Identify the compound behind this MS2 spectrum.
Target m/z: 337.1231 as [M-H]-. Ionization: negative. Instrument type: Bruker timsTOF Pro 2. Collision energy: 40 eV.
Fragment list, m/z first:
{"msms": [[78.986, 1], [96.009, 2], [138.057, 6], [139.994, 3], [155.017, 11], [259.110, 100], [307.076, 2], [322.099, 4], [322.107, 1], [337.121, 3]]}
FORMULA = C16H22N2O4S
SMILES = CC(NC(=O)C1CCN(C)C(=O)C1)c1ccc(S(C)(=O)=O)cc1
